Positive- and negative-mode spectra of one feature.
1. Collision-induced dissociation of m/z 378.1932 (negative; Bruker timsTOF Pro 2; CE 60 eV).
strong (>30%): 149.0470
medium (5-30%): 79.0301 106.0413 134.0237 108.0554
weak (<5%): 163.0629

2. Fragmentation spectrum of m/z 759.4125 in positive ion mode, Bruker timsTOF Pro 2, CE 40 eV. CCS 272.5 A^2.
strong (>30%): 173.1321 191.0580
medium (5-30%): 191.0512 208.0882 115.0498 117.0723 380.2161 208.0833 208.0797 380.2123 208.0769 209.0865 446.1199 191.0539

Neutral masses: 379.2005 from 378.1932 as [M-H]-, 379.2026 from 759.4125 as [2M+H]+.
1. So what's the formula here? C21H25N5O2
2. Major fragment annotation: from the [2M+H]+ precursor, 208.0833 C8H10N5O2+, 191.0580 C8H7N4O2+, 173.1321 C13H17+
3. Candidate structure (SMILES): C1C(NC(=O)Cn2cnc3c(cnn3C)c2=O)c2ccccc2CCC1(C)C
